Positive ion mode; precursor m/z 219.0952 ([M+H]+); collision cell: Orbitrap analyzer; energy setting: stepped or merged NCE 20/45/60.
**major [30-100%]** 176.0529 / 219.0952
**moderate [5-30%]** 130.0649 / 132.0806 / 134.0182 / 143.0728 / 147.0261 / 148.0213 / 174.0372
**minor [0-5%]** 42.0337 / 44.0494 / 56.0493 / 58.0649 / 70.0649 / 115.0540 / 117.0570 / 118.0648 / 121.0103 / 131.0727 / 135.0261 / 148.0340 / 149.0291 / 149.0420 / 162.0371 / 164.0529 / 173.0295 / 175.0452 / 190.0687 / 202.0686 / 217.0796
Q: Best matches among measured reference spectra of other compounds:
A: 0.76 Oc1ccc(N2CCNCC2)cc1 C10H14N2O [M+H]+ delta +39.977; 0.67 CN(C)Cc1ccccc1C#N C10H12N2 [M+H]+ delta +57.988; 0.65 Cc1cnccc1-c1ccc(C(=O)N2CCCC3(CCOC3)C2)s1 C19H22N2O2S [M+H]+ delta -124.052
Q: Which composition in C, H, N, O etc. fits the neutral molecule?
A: C12H14N2S
Q: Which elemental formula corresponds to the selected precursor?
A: C12H15N2S+
Q: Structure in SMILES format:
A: c1cc(N2CCNCC2)c2ccsc2c1
Q: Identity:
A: 1-(Benzo[b]thiophen-4-yl)piperazine
